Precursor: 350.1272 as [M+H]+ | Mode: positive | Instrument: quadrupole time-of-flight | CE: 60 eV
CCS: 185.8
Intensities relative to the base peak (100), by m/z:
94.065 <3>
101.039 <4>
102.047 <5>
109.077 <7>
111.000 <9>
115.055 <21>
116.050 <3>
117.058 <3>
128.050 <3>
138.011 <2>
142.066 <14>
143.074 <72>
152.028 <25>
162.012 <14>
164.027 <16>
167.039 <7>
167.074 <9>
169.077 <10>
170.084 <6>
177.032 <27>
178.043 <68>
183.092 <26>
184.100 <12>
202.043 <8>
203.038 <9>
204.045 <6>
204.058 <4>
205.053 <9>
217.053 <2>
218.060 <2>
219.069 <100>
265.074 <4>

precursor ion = C17H21ClN3O3+
fragments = 219.069 C12H12ClN2+; 184.100 C12H12N2+; 183.092 C12H11N2+
formula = C17H20ClN3O3
groups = carboxylic acid, amide, benzene ring, pyrazole, aryl chloride
smiles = Cc1c(CC(=O)N(CC)CC(=O)O)c(C)nn1-c1ccc(Cl)cc1
